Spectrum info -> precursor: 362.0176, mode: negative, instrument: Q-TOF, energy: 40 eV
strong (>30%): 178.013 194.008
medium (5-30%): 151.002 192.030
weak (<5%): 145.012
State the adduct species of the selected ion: [M+HCOO]-
What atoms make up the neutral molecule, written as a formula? C12H12FNO4S2
Q: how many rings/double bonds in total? 7
Identity: 3-{[4-(4-fluorophenyl)-1,3-thiazol-2-yl]sulfonyl}propane-1,2-diol
Elucidated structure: O=S(=O)(CC(O)CO)c1nc(-c2ccc(F)cc2)cs1
